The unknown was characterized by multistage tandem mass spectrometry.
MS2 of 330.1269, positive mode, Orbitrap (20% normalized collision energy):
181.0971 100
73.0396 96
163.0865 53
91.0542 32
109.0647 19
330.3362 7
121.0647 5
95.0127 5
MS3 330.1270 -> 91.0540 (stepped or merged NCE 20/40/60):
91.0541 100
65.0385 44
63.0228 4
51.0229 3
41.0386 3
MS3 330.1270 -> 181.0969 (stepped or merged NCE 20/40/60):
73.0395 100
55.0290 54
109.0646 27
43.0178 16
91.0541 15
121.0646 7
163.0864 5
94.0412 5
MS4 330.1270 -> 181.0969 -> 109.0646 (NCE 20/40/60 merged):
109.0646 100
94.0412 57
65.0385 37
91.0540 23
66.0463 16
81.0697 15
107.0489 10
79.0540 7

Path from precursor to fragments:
C17H20N3O2S+ -(C10H13N3O2S)-> C7H7+
C17H20N3O2S+ -(C8H7NS)-> C9H13N2O2+ -(C2H4N2O)-> C7H9O+
What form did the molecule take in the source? [M+H]+
What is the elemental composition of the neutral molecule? C17H19N3O2S
What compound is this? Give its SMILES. Cc1cccc(OCC(=O)NNC(=S)NCc2ccccc2)c1
